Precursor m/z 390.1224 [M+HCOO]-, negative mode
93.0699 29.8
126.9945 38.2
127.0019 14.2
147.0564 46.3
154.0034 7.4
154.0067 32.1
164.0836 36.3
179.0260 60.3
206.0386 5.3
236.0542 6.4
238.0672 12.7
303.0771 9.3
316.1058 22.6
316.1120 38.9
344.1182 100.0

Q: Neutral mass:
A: 345.1244
Q: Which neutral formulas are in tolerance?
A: C18H20ClN3O2 (-0.6 ppm), C14H13F2N9 (-5.8 ppm), C14H16ClN9 (+7.2 ppm); 64 CHNOPSFCl formulas within 10 ppm
Q: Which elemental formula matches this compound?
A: C18H20ClN3O2
Q: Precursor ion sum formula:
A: C19H21ClN3O4-
Q: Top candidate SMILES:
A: C(C#C)CC1(CCC(=O)NC2CCCOc3c(Cl)cccc32)N=N1
Q: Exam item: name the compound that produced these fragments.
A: 3-[3-(but-3-yn-1-yl)-3H-diazirin-3-yl]-N-(9-chloro-2,3,4,5-tetrahydro-1-benzoxepin-5-yl)propanamide
Q: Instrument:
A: Bruker timsTOF Pro 2
Q: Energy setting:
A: stepped 20/40/60 eV
Q: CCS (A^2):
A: 192.9
